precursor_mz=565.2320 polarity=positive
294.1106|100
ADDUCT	[2M+Na]+
NEUTRAL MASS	271.1208
FORMULA	C16H17NO3
FRAGMENTS	294.1106 C16H17NNaO3+
INSTRUMENT	Bruker timsTOF Pro 2
COLLISION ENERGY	20 eV
CCS	224.2
